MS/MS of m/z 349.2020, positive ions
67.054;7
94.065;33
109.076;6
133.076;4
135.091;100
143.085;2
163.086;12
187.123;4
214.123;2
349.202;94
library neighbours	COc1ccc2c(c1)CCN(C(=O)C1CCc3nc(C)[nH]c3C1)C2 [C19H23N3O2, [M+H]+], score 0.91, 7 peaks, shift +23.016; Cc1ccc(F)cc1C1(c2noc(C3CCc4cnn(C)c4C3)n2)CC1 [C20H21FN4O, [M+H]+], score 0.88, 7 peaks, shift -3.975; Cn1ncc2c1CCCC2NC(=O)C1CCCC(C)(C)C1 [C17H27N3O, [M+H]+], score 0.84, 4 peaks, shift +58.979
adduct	[M+H]+
formula	C21H24N4O
precursor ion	C21H25N4O+
fragments	163.086 C9H11N2O+, 135.091 C8H11N2+, 109.076 C6H9N2+, 94.065 C6H8N+, 67.054 C5H7+
smiles	Cc1nc2c([nH]1)CC(C(=O)N1CCC(C#N)(c3ccccc3)CC1)CC2
instrument	Orbitrap ID-X
collision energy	stepped or merged NCE 20/45/60
